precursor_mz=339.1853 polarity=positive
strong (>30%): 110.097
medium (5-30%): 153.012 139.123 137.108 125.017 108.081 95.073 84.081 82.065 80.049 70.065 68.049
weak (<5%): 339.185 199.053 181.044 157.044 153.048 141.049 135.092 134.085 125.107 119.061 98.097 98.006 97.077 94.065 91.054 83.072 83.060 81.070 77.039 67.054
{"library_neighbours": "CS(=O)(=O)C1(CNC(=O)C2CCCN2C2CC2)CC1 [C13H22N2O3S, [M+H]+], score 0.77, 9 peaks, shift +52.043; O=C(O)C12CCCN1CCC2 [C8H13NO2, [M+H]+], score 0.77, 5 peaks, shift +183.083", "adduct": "[M+H]+", "neutral_mass": "338.1776", "formula": "C16H26N4O2S", "fragments": "139.123 C8H15N2+, 125.017 C5H5N2S+, 110.097 C7H12N+, 108.081 C7H10N+, 84.081 C5H10N+, 82.065 C5H8N+, 70.065 C4H8N+, 68.049 C4H6N+", "diagnostic_ions": "70.065 = pyrrolinium (proline/pyrrolidine immonium)", "smiles": "C1CC1N1CCC(N(C)S(=O)(=O)c2cn(CC)nc2C2CC2)C1", "instrument": "Bruker timsTOF Pro 2", "collision_energy": "40 eV", "ccs": "178.9"}
